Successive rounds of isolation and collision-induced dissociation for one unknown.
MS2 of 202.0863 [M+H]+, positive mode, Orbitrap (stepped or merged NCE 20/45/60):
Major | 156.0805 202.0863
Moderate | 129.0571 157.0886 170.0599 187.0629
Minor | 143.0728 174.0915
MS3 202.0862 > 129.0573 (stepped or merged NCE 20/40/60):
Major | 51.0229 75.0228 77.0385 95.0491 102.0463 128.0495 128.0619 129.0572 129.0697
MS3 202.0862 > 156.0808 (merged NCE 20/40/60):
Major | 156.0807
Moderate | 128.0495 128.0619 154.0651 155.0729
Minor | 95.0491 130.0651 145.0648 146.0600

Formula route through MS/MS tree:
C12H12NO2+ -(C3H5O2)-> C9H7N+
C12H12NO2+ -(CH2O2)-> C11H10N+
{"formula": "C12H11NO2", "smiles": "CC(C(=O)O)c1cnc2ccccc2c1", "name": "2-(quinolin-3-yl)propanoic acid"}
